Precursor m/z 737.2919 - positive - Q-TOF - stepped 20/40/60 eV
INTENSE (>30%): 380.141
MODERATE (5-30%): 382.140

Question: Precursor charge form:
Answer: [2M+Na]+
Question: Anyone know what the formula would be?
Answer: C19H23N3O2S
